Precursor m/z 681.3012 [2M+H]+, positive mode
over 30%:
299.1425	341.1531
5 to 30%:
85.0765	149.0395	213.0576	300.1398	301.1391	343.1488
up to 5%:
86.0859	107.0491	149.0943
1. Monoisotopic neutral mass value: 340.1457
2. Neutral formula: C16H24N2O4S
3. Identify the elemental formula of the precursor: C32H49N4O8S2+
4. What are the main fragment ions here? 341.1531 C16H25N2O4S+, 299.1425 C14H23N2O3S+, 213.0576 C10H13O3S+, 85.0765 C4H9N2+
5. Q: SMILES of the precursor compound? N1(C(C)=O)CCN(S(=O)(=O)c2cc(C(C)C)ccc2OC)CC1
6. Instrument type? Bruker timsTOF Pro 2
7. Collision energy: 20/40/60 eV combined
8. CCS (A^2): 259.6
